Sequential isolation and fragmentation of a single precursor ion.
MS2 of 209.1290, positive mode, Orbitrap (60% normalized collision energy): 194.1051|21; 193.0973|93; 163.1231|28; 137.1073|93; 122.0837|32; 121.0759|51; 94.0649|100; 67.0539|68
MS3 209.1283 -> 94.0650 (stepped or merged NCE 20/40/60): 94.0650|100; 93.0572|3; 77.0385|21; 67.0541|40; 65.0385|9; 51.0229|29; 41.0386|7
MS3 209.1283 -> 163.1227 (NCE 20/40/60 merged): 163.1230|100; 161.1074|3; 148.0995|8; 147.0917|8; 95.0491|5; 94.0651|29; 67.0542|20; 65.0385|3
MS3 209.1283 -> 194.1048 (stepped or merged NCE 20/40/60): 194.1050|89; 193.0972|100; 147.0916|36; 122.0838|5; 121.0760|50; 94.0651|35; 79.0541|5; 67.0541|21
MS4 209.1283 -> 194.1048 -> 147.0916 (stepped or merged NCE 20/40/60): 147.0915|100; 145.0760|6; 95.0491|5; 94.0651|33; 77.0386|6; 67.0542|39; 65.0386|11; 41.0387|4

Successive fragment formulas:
C11H17N2O2+ -(C5H9NO2)-> C6H8N+
C11H17N2O2+ -(CH2O2)-> C10H15N2+
C11H17N2O2+ -(CH3)-> C10H14N2O2+ -(CH3O2)-> C9H11N2+
- Adduct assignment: [M+H]+
- What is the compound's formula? C11H16N2O2
- Give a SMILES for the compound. CC(C)c1nc2c([nH]1)CC(C(=O)O)CC2
